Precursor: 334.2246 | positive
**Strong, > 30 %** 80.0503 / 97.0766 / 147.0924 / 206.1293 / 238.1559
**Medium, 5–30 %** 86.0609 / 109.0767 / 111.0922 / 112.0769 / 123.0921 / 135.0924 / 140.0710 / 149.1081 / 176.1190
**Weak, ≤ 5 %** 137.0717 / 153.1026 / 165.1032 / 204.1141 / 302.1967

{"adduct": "[M+H]+", "formula": "C17H27N5O2", "smiles": "CCN(CCC#N)C(=O)CN1CC(OC)CC1c1nc(C)c(C)[nH]1", "instrument": "Bruker timsTOF Pro 2", "collision_energy": "40 eV", "ccs": "177.2"}
